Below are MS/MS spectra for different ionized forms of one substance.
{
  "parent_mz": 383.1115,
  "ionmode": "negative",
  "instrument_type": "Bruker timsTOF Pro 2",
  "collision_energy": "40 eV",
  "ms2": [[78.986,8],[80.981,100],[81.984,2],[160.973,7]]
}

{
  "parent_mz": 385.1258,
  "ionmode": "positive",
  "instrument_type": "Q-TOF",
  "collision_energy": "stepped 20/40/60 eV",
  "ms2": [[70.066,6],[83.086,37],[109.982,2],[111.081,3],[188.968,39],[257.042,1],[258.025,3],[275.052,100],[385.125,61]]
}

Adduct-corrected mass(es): 384.1188 from 383.1115 as [M-H]-, 384.1185 from 385.1258 as [M+H]+.
1. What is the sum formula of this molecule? C17H24N2O4S2
2. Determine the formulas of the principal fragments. from the [M-H]- precursor, 160.973 C5H5O2S2-, 80.981 C4HS-, 78.986 CH3O2S-
3. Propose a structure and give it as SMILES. CS(=O)(=O)c1cc(C(=O)NC2CCN(C(=O)C3CCCCC3)C2)cs1
